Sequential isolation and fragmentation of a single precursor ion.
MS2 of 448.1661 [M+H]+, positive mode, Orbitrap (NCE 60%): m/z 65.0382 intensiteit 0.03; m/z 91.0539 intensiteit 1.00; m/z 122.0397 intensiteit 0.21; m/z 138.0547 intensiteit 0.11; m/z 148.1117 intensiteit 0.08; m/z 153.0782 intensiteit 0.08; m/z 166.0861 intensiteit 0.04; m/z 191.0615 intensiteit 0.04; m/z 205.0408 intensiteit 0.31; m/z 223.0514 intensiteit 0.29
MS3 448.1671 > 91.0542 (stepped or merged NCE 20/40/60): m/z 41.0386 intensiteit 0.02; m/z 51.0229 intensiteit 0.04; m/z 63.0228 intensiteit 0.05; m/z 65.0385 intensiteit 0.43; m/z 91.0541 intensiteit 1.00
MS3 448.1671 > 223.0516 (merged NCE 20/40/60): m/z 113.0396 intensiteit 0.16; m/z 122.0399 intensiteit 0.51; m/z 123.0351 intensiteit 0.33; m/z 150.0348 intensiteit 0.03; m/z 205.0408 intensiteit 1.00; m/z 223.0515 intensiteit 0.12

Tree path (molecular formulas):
C25H23FN3O4+ -(C18H16FN3O4)-> C7H7+
formula	C25H22FN3O4
smiles	COc1ccc(OC)c(NC(=O)c2nn(-c3ccc(F)cc3)cc2OCc2ccccc2)c1
